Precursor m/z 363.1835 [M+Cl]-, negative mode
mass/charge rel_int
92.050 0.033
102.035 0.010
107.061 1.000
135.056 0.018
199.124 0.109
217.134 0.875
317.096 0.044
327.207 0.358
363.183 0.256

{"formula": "C20H28N2O2", "smiles": "O=C(Nc1ccccc1NC(=O)C1CCCCC1)C1CCCCC1", "instrument": "Orbitrap ID-X, MSn scans merged into one pseudo-MS2", "collision_energy": "merged NCE 15/20/40/60"}
